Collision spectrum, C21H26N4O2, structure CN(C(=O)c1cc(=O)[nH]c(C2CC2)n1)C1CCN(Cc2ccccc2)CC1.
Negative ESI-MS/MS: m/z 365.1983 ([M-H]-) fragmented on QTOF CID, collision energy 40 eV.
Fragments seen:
Dominant: 365.1971 [C21H25N4O2-]
Intermediate: 192.0775 [C9H10N3O2-] 273.1357 [C14H17N4O2-] 135.0563 [C7H7N2O-] 218.0928 [C11H12N3O2-] 134.0485 [C7H6N2O-] 148.0639 191.0692 [C9H9N3O2-]
Minor: 216.0769 [C11H10N3O2-] 232.1081 [C12H14N3O2-]
